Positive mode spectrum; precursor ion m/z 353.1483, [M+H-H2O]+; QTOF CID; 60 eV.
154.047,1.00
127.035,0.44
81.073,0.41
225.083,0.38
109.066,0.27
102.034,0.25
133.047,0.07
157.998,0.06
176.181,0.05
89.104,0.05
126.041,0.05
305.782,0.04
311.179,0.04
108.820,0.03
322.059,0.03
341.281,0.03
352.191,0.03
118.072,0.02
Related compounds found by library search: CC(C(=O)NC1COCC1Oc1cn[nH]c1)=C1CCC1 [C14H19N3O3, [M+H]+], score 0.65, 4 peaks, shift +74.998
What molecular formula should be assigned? C18H21F3N2O3
Formula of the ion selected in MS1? C18H20F3N2O2+
How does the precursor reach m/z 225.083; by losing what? C7H9FO
2D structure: C(=O)(CC1(O)CCCC1)NC1CCN(c2ccccc2C(F)(F)F)C1=O
